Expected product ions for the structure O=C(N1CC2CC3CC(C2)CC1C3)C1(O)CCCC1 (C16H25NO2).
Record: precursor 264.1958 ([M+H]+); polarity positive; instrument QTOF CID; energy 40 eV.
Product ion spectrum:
above 30% of base peak	246.186, 150.128
5-30%	218.191, 178.123, 135.117, 107.086, 95.049, 93.070, 69.070
below 5%	94.068, 91.055, 79.054
